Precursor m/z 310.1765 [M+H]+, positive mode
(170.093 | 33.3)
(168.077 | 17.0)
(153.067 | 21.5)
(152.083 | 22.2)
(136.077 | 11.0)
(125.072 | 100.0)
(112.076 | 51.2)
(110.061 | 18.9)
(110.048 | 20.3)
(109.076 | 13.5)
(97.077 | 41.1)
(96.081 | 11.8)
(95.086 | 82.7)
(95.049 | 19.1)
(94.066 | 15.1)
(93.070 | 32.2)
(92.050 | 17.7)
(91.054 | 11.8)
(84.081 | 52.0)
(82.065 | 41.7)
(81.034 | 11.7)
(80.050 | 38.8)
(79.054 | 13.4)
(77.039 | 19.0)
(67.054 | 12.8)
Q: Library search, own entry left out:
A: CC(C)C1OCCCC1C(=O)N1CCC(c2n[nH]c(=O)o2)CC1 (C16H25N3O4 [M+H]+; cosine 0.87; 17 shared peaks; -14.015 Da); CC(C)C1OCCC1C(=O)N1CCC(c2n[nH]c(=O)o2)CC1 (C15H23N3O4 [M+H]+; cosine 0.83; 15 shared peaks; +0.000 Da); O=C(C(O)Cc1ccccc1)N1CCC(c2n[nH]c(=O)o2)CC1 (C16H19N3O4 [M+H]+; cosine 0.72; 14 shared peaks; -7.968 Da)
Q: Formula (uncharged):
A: C15H23N3O4
Q: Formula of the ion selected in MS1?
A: C15H24N3O4+
Q: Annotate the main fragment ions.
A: 125.072 C6H9N2O+, 95.086 C7H11+, 84.081 C5H10N+
Q: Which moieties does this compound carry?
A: amide; piperidine
Q: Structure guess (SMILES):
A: CCC1OCCCC1C(=O)N1CCC(c2n[nH]c(=O)o2)CC1
Q: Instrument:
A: Bruker timsTOF Pro 2
Q: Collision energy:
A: 60 eV
Q: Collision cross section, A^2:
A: 173.8
